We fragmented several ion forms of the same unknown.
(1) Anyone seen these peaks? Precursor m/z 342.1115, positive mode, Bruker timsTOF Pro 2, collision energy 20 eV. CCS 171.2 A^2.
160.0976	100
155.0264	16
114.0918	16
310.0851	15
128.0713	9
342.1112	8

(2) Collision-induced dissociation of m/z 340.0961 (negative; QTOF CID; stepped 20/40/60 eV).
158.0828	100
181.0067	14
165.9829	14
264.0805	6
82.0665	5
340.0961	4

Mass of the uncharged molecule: 341.1042 from 342.1115 as [M+H]+, 341.1034 from 340.0961 as [M-H]-.
Deduce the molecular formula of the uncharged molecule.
C16H20ClNO5
Top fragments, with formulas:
from the [M-H]- precursor, 264.0805 C14H15ClNO2-, 181.0067 C9H6ClO2-, 165.9829 C8H3ClO2-, 158.0828 C7H12NO3-, 82.0665 C5H8N-
Q: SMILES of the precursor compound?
COCC1(C(=O)O)CCCN1C(=O)Cc1c(Cl)cccc1OC
